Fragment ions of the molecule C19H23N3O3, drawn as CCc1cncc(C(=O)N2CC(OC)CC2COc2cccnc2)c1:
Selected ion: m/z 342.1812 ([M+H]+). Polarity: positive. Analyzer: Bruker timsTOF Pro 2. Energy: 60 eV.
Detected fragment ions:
data:
  77.0393: 193
  78.0341: 76
  79.0548: 196
  80.0501: 23
  93.0702: 43
  106.0657: 999
  120.0815: 147
  132.0685: 106
  134.0605: 403
  147.0926: 90
  215.1189: 36
  247.1442: 59
